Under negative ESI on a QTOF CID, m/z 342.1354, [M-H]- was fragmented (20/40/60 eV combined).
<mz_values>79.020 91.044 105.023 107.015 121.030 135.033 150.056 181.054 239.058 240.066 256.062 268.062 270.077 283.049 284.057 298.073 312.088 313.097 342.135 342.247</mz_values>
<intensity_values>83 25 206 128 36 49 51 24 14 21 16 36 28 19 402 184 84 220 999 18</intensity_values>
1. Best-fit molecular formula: C19H21NO5
2. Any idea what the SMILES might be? CCOc1ccc(C(=O)Nc2ccc(C(=O)OC)cc2)cc1OCC
